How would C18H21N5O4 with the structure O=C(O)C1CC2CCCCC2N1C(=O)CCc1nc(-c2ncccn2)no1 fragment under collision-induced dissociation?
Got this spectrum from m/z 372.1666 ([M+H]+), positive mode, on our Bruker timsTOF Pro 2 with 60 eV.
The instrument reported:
79.029:173[C4H3N2+] 79.055:29[C6H7+] 81.070:81[C6H9+] 107.086:25[C8H11+] 108.056:21 121.051:999[C5H5N4+] 122.034:35[C5H4N3O+] 124.112:202[C8H14N+] 175.062:23[C8H7N4O+]
CCS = 180.6
